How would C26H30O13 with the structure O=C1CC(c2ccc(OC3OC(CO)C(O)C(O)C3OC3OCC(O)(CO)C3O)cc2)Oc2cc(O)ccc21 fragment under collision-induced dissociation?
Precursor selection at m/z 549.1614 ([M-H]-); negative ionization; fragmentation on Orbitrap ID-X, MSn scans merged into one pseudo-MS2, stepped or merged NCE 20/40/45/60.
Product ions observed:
m/e,relative abundance,label
41.003,46,C2HO-
65.003,40,C4HO-
91.019,224,C6H3O-
93.035,71,C6H5O-
119.050,1000,C8H7O-
135.009,425,C7H3O3-
153.019,31,C7H5O4-
255.066,441,C15H11O4-
